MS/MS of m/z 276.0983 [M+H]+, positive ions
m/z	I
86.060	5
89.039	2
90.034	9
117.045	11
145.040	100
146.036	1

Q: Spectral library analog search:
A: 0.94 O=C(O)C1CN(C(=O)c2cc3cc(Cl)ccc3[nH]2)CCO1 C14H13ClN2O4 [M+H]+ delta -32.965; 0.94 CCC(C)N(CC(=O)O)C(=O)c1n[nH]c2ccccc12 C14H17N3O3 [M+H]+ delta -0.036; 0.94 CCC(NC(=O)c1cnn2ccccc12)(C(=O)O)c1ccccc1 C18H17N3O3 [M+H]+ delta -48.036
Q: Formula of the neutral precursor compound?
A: C13H13N3O4
Q: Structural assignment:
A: c12ccccc1[nH]nc2C(=O)N1CCOCC1C(=O)O
Q: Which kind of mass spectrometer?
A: Bruker timsTOF Pro 2
Q: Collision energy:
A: 40 eV
Q: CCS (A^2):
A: 158.3
